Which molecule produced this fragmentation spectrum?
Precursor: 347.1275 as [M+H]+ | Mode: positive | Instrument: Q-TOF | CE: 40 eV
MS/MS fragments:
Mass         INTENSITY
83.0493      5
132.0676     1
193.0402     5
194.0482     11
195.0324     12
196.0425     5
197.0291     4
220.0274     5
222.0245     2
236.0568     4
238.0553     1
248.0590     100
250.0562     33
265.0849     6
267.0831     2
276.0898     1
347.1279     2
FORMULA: C17H19ClN4O2
SMILES: CC1CC1C(=O)NCCC(=O)Nc1ccc(-n2ccnc2)c(Cl)c1
